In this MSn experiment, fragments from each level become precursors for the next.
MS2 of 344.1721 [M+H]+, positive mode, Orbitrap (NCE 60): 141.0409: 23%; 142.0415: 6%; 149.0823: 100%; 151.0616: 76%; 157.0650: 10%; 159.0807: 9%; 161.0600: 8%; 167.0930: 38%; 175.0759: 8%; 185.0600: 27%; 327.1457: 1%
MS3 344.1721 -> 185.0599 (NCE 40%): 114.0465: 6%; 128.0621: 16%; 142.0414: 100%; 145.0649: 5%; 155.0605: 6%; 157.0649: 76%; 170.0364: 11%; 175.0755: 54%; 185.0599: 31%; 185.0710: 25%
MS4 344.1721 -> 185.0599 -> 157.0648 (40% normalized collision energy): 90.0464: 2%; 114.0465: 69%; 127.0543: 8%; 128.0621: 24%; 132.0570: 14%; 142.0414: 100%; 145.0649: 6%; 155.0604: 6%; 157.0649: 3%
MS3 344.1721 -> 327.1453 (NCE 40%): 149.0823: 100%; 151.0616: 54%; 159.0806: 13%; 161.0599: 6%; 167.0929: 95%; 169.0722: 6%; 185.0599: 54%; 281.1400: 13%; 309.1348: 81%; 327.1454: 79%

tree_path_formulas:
C17H22N5O3+ -(C5H13N5O)-> C12H9O2+ -(CO)-> C11H9O+
C17H22N5O3+ -(H3N)-> C17H19N4O3+
Question: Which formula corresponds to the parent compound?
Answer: C17H21N5O3
Question: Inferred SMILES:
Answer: COc1ccc(C2C(C(N)=O)=C(C)Nc3nc(CCCO)nn32)cc1
Question: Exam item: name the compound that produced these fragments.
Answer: 2-(3-Hydroxypropyl)-7-(4-methoxyphenyl)-5-methyl-4,7-dihydro-[1,2,4]triazolo[1,5-a]pyrimidine-6-carboxamide
